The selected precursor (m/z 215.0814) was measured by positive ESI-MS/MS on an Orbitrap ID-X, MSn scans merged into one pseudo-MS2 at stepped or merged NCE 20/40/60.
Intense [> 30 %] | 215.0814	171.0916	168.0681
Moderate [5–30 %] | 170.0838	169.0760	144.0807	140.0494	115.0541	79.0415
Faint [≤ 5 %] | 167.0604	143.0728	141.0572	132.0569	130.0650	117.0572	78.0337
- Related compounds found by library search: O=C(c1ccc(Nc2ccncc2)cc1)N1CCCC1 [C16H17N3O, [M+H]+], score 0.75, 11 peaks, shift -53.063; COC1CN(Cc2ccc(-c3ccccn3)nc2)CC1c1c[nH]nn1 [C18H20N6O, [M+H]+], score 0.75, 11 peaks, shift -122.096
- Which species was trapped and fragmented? [M+H]+
- neutral_monoisotopic_mass: 214.0742
- What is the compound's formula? C12H10N2O2
- 2D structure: c1cnccc1Nc1cccc(C(=O)O)c1
